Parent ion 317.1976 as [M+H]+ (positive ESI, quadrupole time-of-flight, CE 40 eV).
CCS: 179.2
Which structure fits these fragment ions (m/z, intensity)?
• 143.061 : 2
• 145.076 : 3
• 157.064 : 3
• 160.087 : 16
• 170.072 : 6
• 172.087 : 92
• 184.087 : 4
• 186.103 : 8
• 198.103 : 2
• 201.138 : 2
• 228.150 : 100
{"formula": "C17H24N4O2", "smiles": "c1(NC(CC(C)C)C(=O)NCCO)ncnc2cccc(C)c12"}
